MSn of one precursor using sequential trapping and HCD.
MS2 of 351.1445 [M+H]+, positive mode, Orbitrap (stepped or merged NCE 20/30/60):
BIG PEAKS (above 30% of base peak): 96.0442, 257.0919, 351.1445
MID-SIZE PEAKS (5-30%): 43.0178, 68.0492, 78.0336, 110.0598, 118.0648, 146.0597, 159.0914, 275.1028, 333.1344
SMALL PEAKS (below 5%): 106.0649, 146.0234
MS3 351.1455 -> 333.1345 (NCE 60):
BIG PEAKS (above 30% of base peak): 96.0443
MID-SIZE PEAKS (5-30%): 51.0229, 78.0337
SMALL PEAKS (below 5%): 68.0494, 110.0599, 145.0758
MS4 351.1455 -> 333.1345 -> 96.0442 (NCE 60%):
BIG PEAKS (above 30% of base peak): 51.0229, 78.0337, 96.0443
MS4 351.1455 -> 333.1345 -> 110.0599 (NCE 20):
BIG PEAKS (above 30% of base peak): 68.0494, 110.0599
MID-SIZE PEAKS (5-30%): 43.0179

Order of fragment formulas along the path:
C19H19N4O3+ -(H2O)-> C19H17N4O2+ -(C14H11N3O)-> C5H6NO+
C19H19N4O3+ -(H2O)-> C19H17N4O2+ -(C13H9N3O)-> C6H8NO+
Formula	C19H18N4O3
Name	3-[2-(3,5-dimethyl-1,2-oxazol-4-yl)acetamido]-N-(pyridin-2-yl)benzamide
Smiles	c1ccc(NC(=O)Cc2c(C)noc2C)cc1C(=O)Nc1ccccn1
